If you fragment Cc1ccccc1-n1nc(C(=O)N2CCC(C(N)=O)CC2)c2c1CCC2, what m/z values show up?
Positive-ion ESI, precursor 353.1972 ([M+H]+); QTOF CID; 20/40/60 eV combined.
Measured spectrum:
# M/Z	RA
142.0659	2
169.0778	5
170.0963	7
182.0864	3
225.1036	100
336.1724	5
353.1989	49
Collision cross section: 186.0
